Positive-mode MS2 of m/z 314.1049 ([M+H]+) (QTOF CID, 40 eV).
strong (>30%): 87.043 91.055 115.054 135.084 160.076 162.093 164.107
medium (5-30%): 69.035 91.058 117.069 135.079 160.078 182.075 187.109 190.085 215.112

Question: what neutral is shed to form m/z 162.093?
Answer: C4H8O4S
Question: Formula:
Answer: C14H19NO5S
Question: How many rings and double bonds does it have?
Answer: 6
Question: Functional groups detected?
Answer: carboxylic acid, methoxy, sulfonamide, benzene ring
Question: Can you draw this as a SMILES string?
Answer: COc1ccc2c(c1)CN(S(=O)(=O)CCCC(=O)O)CC2
